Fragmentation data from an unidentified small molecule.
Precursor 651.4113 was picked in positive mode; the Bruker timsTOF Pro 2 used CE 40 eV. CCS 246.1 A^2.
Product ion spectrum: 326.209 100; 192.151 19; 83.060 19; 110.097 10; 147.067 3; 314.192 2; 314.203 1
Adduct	[2M+H]+
Formula	C17H23N7
Name	5-[methyl({[(2R,3S)-1-methyl-2-(1-methyl-1H-imidazol-5-yl)piperidin-3-yl]methyl})amino]pyrazine-2-carbonitrile
Smiles	CN(CC1CCCN(C)C1c1cncn1C)c1cnc(C#N)cn1
